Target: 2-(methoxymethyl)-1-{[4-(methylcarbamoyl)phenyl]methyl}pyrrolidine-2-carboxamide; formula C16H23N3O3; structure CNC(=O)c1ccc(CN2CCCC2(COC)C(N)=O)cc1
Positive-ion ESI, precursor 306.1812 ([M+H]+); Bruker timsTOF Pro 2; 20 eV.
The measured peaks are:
120.081 3% = C8H10N+, 148.076 19% = C9H10NO+, 261.161 100% = C15H21N2O2+, 274.156 9% = C15H20N3O2+, 306.182 23% = C16H24N3O3+
